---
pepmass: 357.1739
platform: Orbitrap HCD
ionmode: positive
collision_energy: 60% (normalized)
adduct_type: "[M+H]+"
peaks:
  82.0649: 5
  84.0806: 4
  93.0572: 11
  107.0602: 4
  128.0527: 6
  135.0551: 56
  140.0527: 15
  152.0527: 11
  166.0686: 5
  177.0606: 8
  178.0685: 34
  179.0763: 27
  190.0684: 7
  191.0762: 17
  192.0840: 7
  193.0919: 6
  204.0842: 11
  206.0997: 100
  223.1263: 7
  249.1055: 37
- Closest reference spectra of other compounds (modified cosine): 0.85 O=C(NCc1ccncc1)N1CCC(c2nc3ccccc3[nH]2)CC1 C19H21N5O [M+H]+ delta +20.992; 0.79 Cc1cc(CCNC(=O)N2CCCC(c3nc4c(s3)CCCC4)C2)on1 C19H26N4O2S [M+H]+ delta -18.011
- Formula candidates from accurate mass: C19H24N4OS (-1.3 ppm), C16H22F2N4O3 (+1.8 ppm), C15H27ClF2N2O3 (-3.4 ppm), C14H28O10 (-4.6 ppm), C13H29ClN4O3S (+4.9 ppm); 29 CHNOPSFCl formulas within 5 ppm
- MolecularFormula: C19H24N4OS
- Compute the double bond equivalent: 10
- Proposed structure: O=C(NCc1ccncc1)N1CCC(c2nc3c(s2)CCCC3)CC1
